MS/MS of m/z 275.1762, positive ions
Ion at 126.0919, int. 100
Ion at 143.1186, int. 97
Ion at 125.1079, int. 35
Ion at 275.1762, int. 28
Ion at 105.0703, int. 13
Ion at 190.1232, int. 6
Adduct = [M+H]+
Formula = C16H22N2O2
Fragments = 143.1186 C7H15N2O+; 126.0919 C7H12NO+; 125.1079 C7H13N2+
Smiles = Cc1cccc(CC(=O)NC(C)CN2CCCC2=O)c1
Instrument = Bruker timsTOF Pro 2
Collision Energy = 20 eV
Ccs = 164.6
